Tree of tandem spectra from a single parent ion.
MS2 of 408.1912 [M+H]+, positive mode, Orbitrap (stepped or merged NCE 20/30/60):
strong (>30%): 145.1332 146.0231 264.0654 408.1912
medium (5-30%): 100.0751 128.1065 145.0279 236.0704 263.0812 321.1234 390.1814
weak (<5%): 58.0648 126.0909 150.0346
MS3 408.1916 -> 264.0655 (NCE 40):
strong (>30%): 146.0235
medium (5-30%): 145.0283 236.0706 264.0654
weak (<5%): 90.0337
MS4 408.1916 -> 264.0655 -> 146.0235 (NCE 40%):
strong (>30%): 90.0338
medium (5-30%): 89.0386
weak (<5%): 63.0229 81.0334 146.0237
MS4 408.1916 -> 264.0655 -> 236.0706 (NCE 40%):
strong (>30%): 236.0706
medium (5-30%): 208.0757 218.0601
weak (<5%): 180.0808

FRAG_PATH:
C23H26N3O4+ -(C7H16N2O)-> C16H10NO3+ -(C8H6O)-> C8H4NO2+
C23H26N3O4+ -(C7H16N2O)-> C16H10NO3+ -(CO)-> C15H10NO2+
Q: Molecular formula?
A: C23H25N3O4
Q: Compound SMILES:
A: c1ccc(NC(=O)c2cc3ccccc3o2)c(C(=O)NCCCN2CCOCC2)c1
